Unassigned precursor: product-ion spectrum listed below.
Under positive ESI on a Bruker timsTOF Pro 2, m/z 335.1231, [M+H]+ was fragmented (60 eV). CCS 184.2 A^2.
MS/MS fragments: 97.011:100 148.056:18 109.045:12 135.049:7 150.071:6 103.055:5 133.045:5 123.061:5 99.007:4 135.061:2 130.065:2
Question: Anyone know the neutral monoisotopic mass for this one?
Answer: 334.1151
Question: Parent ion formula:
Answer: C17H20FN2O2S+
Question: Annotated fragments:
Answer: 150.071 C9H9FN+; 148.056 C9H7FN+; 109.045 C7H6F+; 103.055 C8H7+; 97.011 C5H5S+
Question: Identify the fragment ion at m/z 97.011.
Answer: C5H5S+
Question: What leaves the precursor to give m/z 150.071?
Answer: C8H11NO2S
Question: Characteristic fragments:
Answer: 109.045 = fluorobenzyl
Question: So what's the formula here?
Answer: C17H19FN2O2S
Question: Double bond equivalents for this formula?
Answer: 9
Question: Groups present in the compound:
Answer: amide; tertiary amine; benzene ring; morpholine; thiophene; aryl fluoride
Question: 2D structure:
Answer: O=C(CN1CCOC(c2ccc(F)cc2)C1)NCc1cccs1
